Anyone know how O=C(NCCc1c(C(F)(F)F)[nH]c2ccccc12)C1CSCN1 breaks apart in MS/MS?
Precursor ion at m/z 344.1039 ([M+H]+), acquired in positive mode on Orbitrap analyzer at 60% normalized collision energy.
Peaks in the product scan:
# Short
129.0695 142.0648 180.0618 201.0822 224.0818
# Medium
44.0493 58.9947 61.0104 143.0727 144.0804 156.0804 172.0554 192.0617 210.1025 212.0680 227.0636 238.0975
# Tall
88.0212 169.0758 189.0820
